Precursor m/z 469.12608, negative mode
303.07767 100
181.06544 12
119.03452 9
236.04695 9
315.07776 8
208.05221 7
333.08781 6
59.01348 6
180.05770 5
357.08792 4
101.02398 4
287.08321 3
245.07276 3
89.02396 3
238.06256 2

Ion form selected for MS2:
[M+HCOO]-
What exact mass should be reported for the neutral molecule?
424.1289
Neutral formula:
C21H25ClO7
Key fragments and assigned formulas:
315.07776 C18H16ClO3-; 303.07767 C17H16ClO3-; 236.04695 C15H8O3-; 181.06544 C13H9O-; 119.03452 C4H7O4-
Which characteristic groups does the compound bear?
alcohol; benzene ring; aryl chloride
Best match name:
Dapagliflozin impurity
Molecular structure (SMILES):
CCOc1ccc(Cc2cc(C3(O)OC(CO)C(O)C(O)C3O)ccc2Cl)cc1
Instrument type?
Orbitrap ID-X, MSn scans merged into one pseudo-MS2
Collision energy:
merged NCE 15/20/40/60
